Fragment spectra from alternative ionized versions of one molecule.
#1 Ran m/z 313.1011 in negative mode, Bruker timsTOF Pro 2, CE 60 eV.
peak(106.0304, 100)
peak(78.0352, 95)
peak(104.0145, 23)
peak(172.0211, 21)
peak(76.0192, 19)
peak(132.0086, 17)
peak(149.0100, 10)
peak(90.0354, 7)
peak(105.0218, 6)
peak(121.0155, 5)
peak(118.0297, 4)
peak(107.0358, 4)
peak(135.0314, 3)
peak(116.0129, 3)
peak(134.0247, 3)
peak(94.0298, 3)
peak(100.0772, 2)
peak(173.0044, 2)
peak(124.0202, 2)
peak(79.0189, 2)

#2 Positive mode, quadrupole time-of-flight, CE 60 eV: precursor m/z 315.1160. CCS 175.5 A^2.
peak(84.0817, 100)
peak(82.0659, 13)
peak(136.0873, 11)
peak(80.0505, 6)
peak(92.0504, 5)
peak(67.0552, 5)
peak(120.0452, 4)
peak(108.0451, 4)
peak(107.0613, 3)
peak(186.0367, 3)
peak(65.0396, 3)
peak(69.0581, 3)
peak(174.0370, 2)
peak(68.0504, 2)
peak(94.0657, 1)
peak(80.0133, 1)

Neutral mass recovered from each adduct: 314.1084 from 313.1011 as [M-H]-, 314.1087 from 315.1160 as [M+H]+.
Q: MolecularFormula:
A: C14H16F2N2O4
Q: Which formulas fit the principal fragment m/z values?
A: from the [M+H]+ precursor, 186.0367 C8H6F2NO2+; 84.0817 C5H10N+; 82.0659 C5H8N+; 67.0552 C5H7+
Q: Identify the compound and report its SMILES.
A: C(OC1CCNCC1)C(=O)Nc1ccc2c(c1)OC(F)(F)O2
